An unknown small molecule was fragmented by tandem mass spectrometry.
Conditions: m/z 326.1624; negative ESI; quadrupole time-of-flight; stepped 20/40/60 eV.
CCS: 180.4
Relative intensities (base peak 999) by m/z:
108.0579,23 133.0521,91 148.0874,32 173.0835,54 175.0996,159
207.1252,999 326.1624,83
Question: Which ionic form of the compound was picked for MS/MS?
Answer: [M-H]-
Question: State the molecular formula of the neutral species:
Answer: C17H21N5O2
Question: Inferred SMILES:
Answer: COC1CC(c2nc(C3CC3)n[nH]2)N(C(=O)Cc2cccnc2)C1
